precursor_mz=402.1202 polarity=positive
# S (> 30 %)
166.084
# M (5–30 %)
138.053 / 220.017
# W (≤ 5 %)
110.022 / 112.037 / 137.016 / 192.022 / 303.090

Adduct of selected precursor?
[M+H]+
Possible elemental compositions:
C18H19ClF3N3O2 (+2.8 ppm), C11H21F6N5S2 (-3.3 ppm), C11H22F3NO11 (-3.9 ppm), C20H19NO8 (+4.6 ppm), C12H20F5NO8 (+5.0 ppm); 160 CHNOPSFCl formulas within 10 ppm
Empirical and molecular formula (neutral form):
C18H19ClF3N3O2
What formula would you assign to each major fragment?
303.090 C16H16ClN2O2+; 220.017 C11H7ClNO2+; 166.084 C7H11F3N+; 138.053 C5H7F3N+; 110.022 C3H3F3N+
What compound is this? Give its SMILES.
O=C(Cc1coc(-c2ccc(Cl)cc2)n1)NC1CCCN(CC(F)(F)F)C1
MS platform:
Bruker timsTOF Pro 2
Which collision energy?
40 eV
CCS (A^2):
193.4
